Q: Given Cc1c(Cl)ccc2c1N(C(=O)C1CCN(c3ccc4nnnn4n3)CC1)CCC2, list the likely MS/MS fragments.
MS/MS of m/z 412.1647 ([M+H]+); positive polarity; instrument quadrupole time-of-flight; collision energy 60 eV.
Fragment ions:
big peaks (30-100%): 120.081	180.022	147.096	132.069	82.066
mid-size peaks (5-30%): 80.050	145.084	119.061	154.042	118.066	173.085	93.045	192.058	103.055	276.116	144.082	204.058	207.046	190.044	131.061
CCS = 201.5
